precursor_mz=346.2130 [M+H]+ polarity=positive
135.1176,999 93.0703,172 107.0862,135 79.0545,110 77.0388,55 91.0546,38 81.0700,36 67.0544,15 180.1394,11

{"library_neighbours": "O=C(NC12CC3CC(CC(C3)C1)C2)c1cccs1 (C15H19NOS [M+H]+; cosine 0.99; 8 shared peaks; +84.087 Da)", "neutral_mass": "345.2052", "formula": "C19H27N3O3", "precursor_ion": "C19H28N3O3+", "fragments": "135.1176 C10H15+, 107.0862 C8H11+, 93.0703 C7H9+, 81.0700 C6H9+, 79.0545 C6H7+", "name": "3-[(adamantan-1-yl)formamido]-N-(3,5-dimethyl-1,2-oxazol-4-yl)propanamide", "smiles": "Cc1noc(C)c1NC(=O)CCNC(=O)C12CC3CC(CC(C3)C1)C2", "instrument": "Bruker timsTOF Pro 2", "collision_energy": "60 eV", "ccs": "191.3"}
